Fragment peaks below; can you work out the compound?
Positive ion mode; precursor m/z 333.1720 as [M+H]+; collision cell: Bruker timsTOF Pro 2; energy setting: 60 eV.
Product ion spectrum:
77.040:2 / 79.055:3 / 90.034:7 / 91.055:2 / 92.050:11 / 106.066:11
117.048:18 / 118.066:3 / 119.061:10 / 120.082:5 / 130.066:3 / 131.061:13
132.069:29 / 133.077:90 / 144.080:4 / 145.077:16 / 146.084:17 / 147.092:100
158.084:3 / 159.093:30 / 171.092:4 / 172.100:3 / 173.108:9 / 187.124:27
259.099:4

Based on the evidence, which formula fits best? C20H20N4O. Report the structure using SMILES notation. Cc1nc(C(=O)N2CCN(CC3CC3)c3ccccc32)ccc1C#N.
